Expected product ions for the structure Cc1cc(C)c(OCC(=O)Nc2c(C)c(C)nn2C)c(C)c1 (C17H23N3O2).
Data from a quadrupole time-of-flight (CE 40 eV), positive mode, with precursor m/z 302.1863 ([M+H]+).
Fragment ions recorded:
#m/z INTENSITY Annotation
124.088 100 C6H10N3+
152.082 62 C7H10N3O+
125.086 30
138.103 16 C7H12N3+
166.099 12 C8H12N3O+
83.061 11
109.077 8 C6H9N2+
